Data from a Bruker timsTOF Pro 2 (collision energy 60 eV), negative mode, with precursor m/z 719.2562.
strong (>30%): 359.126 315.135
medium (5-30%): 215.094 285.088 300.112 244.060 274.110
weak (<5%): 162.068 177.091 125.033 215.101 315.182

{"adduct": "[2M-H]-", "formula": "C18H20N2O6", "smiles": "O(C)c1cc2c(cc1OC)CCN(C(=O)c1cc(C)no1)C2CC(=O)O"}
